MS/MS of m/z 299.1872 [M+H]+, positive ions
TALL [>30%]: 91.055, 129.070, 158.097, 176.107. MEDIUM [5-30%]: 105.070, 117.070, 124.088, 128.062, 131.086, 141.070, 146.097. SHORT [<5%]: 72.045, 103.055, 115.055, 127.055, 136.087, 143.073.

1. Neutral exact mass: 298.1794
2. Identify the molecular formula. C17H22N4O
3. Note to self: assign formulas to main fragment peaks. 176.107 C11H14NO+; 158.097 C11H12N+; 131.086 C10H11+; 129.070 C10H9+; 91.055 C7H7+
4. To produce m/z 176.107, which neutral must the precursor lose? C6H9N3
5. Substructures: alcohol, tertiary amine, benzene ring, pyrrolidine
6. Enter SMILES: OC1CC(c2ccccc2)N(Cc2nnc3n2CCCC3)C1
7. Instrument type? Bruker timsTOF Pro 2
8. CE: 40 eV
9. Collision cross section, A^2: 172.9
